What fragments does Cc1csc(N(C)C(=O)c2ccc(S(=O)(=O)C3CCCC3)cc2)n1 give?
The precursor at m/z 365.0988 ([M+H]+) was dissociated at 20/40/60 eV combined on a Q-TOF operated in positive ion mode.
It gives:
# ABUNDANT, > 30 %
365.0998 121.0291 168.9961 237.0588
# LESS ABUNDANT, 5–30 %
250.0904 93.0341 182.0277 117.0581 104.0263 297.0369
